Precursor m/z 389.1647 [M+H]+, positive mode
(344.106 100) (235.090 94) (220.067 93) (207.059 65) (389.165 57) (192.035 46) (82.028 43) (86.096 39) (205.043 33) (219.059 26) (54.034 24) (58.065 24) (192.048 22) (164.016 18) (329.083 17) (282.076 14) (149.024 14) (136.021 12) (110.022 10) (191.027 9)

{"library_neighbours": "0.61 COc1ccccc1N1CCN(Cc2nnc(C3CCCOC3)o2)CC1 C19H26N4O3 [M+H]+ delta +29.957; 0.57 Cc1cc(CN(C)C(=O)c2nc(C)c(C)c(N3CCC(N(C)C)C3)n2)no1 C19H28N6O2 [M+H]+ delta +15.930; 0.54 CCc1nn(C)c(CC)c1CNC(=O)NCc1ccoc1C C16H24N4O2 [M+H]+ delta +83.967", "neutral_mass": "388.1569", "candidate_formulas": "C19H24N4O3S (+1.3 ppm), C16H28ClF3N2OS (+2.9 ppm), C22H20F4N2 (+3.0 ppm), C18H26ClF5O (-4.7 ppm), C10H29N8O2PS2 (-4.7 ppm); 56 CHNOPSFCl formulas within 5 ppm", "formula": "C19H24N4O3S", "fragments": "344.106 C17H18N3O3S+, 235.090 C12H15N2OS+, 220.067 C11H12N2OS+", "neutral_losses": "C2H7N (dimethylamine or ethylamine) to 344.106", "smiles": "COc1ccc(C)c2sc(N(CCCN(C)C)C(=O)c3cc(C)no3)nc12", "instrument": "Orbitrap ID-X, MSn scans merged into one pseudo-MS2", "collision_energy": "stepped or merged NCE 20/30/40/60"}
